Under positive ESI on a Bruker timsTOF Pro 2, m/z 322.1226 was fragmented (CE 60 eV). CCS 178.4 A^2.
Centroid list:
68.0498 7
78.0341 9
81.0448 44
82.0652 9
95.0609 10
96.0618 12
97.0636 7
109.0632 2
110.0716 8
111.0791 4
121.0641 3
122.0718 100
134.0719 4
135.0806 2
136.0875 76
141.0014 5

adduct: [M+H]+
formula: C15H19N3O3S
name: 3-cyclopropyl-5-[(4-ethoxybenzenesulfonyl)methyl]-4-methyl-4H-1,2,4-triazole
smiles: CCOc1ccc(S(=O)(=O)Cc2nnc(C3CC3)n2C)cc1
